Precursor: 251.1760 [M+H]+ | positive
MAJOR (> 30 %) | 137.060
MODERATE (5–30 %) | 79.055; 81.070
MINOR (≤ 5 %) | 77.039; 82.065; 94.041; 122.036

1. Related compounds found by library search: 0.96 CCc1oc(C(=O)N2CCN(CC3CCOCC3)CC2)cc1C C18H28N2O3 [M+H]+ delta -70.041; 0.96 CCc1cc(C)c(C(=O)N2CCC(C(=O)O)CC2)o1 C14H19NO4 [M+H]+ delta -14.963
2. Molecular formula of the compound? C14H22N2O2
3. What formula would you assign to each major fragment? 137.060 C8H9O2+; 81.070 C6H9+; 79.055 C6H7+
4. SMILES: CCc1oc(C(=O)N2CCC(CNC)C2)cc1C
5. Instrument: Bruker timsTOF Pro 2
6. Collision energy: 40 eV
7. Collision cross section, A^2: 162.9
